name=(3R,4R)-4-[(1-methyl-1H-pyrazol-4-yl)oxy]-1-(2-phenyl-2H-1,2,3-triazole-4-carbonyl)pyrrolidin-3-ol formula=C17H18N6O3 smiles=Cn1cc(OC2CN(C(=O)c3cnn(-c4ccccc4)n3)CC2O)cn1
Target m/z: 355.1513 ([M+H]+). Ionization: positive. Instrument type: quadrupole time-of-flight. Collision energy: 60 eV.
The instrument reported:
172.0515 100,
117.0459 40,
116.0505 21,
90.0350 5,
89.0396 20,
77.0396 5
Ion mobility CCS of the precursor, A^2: 189.5
